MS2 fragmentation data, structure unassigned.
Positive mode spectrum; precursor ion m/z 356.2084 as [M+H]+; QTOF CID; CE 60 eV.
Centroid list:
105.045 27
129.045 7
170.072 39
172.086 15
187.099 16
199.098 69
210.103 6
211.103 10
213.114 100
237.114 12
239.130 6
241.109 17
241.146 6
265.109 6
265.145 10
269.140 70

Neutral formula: C19H25N5O2
Please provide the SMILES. Cc1cc(N2CCCC(O)(CC(=O)N(C)C)C2)nc(-c2ccccn2)n1
